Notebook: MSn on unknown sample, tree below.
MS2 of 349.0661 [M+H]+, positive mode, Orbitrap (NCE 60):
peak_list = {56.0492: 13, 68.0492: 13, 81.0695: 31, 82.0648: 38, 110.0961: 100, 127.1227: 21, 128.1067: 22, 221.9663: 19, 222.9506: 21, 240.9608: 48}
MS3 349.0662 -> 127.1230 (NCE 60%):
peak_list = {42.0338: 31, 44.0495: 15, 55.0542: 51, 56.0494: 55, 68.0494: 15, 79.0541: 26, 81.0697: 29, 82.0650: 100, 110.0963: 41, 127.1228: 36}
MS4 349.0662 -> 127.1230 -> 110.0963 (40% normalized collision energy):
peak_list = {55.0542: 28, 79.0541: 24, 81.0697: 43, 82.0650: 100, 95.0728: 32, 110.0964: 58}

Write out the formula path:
C15H18BrN4O+ -(C8H3BrN2O)-> C7H15N2+ -(H3N)-> C7H12N+
{"formula": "C15H17BrN4O", "class": "Benzoic acids and derivatives", "smiles": "[nH]1cnc2c(C(=O)NC3CN4CCC3CC4)cc(Br)cc12"}
